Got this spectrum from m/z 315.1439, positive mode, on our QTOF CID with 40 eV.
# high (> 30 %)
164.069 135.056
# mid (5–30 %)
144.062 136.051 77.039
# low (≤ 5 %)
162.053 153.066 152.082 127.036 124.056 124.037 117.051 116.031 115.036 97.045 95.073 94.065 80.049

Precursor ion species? [M+H]+
Molecule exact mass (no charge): 314.1354
Parent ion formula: C14H18F3N4O+
Top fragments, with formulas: 164.069 C7H9F3N+, 162.053 C7H7F3N+, 144.062 C7H8F2N+, 136.051 C6H6N3O+, 135.056 C7H7N2O+, 94.065 C6H8N+, 77.039 C6H5+
State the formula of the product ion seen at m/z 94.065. C6H8N+
Loss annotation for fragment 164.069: C7H9N3O
Give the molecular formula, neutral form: C14H17F3N4O
Ring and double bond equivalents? 7
Functional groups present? amide, secondary amine, piperidine, pyrrolidine, pyrazole, trifluoromethyl
Putative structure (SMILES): c1c(C(=O)NCC23CNCC2(C(F)(F)F)C3)n[nH]c1C1CC1
